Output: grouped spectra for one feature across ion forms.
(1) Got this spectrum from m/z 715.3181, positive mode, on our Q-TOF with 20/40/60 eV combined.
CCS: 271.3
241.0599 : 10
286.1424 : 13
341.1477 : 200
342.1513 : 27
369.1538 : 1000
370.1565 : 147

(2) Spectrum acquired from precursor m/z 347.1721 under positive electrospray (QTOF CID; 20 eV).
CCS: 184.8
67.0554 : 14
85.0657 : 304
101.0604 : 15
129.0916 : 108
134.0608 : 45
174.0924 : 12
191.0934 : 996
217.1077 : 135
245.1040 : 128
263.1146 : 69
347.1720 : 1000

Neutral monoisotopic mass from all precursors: 346.1644 from 715.3181 as [2M+Na]+; 346.1648 from 347.1721 as [M+H]+.
formula	C17H22N4O4
fragments	from the [2M+Na]+ precursor, 369.1538 C17H22N4NaO4+
smiles	COc1cccc(-n2cc(NC(=O)C(C)OCC3CCCO3)nn2)c1
name	N-[1-(3-methoxyphenyl)-1H-1,2,3-triazol-4-yl]-2-[(oxolan-2-yl)methoxy]propanamide
